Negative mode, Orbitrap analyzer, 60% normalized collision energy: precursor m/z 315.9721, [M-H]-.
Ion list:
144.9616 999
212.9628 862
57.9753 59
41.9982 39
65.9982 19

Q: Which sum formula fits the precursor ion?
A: C11H8Cl2N3O2S-
Q: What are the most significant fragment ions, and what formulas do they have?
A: 144.9616 C6H3Cl2-, 41.9982 CNO-
Q: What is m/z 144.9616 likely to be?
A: C6H3Cl2-
Q: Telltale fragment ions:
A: 41.9982 = cyanate
Q: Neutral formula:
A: C11H9Cl2N3O2S
Q: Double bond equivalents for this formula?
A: 8
Q: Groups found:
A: amide; methoxy; benzene ring; aryl chloride
Q: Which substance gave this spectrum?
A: 2,6-dichloro-N-[5-(methoxymethyl)-1,3,4-thiadiazol-2-yl]benzamide
Q: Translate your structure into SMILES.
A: s1c(COC)nnc1NC(=O)c1c(Cl)cccc1Cl
